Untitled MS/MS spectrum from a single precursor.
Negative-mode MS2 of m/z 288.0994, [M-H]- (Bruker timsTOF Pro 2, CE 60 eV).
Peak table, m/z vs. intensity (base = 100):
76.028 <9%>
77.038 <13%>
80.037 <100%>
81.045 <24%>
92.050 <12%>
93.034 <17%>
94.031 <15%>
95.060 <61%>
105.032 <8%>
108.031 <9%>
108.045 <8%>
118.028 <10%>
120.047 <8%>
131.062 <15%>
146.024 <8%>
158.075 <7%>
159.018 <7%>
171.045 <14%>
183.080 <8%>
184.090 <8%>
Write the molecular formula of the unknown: C14H15N3O4. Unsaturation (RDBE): 9. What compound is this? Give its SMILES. Cc1ncc(C(=O)N2CCc3occc3C2C(=O)O)n1C.
